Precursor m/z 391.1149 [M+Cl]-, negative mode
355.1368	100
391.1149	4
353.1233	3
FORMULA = C16H19F3N4O2
FRAGMENTS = 355.1368 C16H18F3N4O2-
SMILES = CC1CCN1c1nc(N2CC3C(CC(=O)O)C3C2)cc(C(F)(F)F)n1
NAME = Ketohexokinase inhibitor 1
INSTRUMENT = Orbitrap ID-X
COLLISION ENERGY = NCE 15%
